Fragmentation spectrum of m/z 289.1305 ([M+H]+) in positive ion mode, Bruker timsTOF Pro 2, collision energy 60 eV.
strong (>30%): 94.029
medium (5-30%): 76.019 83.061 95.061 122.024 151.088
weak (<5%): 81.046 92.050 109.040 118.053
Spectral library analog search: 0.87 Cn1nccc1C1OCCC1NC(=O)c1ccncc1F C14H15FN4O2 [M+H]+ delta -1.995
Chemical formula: C14H16N4O3
Which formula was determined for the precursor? C14H17N4O3+
Best-matching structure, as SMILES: Cn1nccc1C1OCCC1NC(=O)c1cncc(O)c1
